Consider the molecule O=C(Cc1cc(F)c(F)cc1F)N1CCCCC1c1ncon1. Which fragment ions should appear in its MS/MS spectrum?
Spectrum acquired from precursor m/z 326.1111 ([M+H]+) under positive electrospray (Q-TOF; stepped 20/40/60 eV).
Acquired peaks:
# m/e,rel_int,Annotation
84.0817,100,C5H10N+
125.0203,5,C7H3F2+
126.1034,3,C6H12N3+
145.0268,87,C7H4F3+
154.0982,38,
256.0946,42,C13H13F3NO+
326.1115,16,C15H15F3N3O2+
Collision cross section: 167.3
